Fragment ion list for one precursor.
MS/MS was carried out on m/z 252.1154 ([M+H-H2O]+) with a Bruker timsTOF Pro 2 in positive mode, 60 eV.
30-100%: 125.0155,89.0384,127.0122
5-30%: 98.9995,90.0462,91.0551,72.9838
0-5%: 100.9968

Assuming [M+H-H2O]+, what neutral mass results? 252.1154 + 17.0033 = 269.1187 Da.
formula_candidates=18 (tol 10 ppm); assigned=C14H20ClNO2; error=+1.6 ppm; rdbe=5
Which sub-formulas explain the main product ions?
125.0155 C7H6Cl+, loss of C7H13NO; chlorobenzyl
91.0551 C7H7+, loss of C7H12ClNO; benzyl/tropylium
90.0462 C7H6+, loss of C7H13ClNO
89.0384 C7H5+, loss of C7H14ClNO
Annotation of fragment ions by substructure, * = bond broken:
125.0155 *Cc1ccccc1Cl
91.0551 *Cc1ccccc1*
90.0462 *Cc1ccccc1*
89.0384 *Cc1ccccc1*
Structure: Clc1ccccc1CC(=O)NCC(O)CC(C)C (C14H20ClNO2).
